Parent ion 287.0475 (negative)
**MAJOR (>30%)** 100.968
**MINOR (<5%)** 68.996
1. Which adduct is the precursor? [M-H]-
2. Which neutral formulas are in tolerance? C8H17ClN2O5S (+0.4 ppm), C12H11F3N2OS (+1.2 ppm), C11H10F2N2O5 (-3.5 ppm), C10H18Cl2O5 (+5.7 ppm), C10H5FN8O2 (+9.8 ppm); 56 CHNOPSFCl formulas within 10 ppm
3. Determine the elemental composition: C12H11F3N2OS
4. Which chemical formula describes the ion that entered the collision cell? C12H10F3N2OS-
5. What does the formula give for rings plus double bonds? 7
6. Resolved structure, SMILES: O=C(NC1CC=CC1)c1cccnc1SC(F)(F)F
7. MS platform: Bruker timsTOF Pro 2
8. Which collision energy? 60 eV
9. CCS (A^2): 170.8
